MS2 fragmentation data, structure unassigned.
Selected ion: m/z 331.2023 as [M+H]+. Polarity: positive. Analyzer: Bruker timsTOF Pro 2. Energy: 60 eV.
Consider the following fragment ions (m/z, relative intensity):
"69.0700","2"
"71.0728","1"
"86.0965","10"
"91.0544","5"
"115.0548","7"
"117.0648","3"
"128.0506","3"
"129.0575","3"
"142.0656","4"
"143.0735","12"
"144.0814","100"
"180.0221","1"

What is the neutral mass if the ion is [M+H]+? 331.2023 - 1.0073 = 330.1950 Da.
Within 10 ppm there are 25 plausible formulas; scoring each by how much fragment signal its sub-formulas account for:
C19H26N2O3 +2.1 ppm, 97%
C9H24F2N8O3 +3.3 ppm, 80%
C13H27N6O2P +5.2 ppm, 24%
C17H23FN6 -5.4 ppm, 97%
On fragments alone C19H26N2O3 and C17H23FN6 are a draw. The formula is C19H26N2O3 (+2.1 ppm, RDBE 8).
Interpreting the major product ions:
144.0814 C10H10N+, loss of C9H17NO3
143.0735 C10H9N+, loss of C9H18NO3
142.0656 C10H8N+, loss of C9H19NO3
128.0506 C9H6N+, loss of C10H21NO3
115.0548 C9H7+, loss of C10H20N2O3
91.0544 C7H7+, loss of C12H20N2O3
86.0965 C5H12N+, loss of C14H15NO3
The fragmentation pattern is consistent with CCOC(=O)C(NC(=O)Cc1c[nH]c2cccc(C)c12)C(C)(C)C, formula C19H26N2O3.
